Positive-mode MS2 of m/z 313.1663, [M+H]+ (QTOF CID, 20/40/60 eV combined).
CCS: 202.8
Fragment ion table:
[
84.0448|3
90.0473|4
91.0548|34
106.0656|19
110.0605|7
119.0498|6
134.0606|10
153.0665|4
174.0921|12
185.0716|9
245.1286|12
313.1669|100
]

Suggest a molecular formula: C17H20N4O2
Key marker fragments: 91.0548 = benzyl/tropylium
Can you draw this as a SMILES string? CC1NC(=O)CCC1NC(=O)c1ccc(Cn2ccnc2)cc1
